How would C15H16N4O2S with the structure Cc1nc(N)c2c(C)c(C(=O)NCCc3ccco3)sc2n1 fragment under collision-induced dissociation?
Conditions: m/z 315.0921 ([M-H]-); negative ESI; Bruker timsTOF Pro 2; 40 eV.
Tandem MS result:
> 30 % | 178.045
5–30 % | 110.008,176.029
CCS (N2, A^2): 178.4
